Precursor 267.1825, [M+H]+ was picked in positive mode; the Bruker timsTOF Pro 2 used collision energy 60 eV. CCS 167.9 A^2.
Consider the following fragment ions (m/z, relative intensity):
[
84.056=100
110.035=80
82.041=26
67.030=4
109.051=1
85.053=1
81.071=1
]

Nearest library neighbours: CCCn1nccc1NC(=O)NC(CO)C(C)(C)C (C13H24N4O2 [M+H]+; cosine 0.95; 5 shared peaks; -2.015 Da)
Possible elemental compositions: C11H27N2O3P (-2.7 ppm), C12H27ClN2O2 (-3.3 ppm), C13H22N4O2 (+3.6 ppm), C8H23ClN8 (+6.8 ppm), C10H26N4O2S (-9.1 ppm); 7 CHNOPSFCl formulas within 10 ppm
Anyone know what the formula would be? C13H22N4O2
Formula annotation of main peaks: 110.035 C4H4N3O+, 84.056 C3H6N3+, 82.041 C3H4N3+, 67.030 C3H3N2+
Structure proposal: N(C(=O)NC1(C)CCOCC1)c1ccnn1C(C)C
Which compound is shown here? 1-(4-methyloxan-4-yl)-3-[1-(propan-2-yl)-1H-pyrazol-5-yl]urea
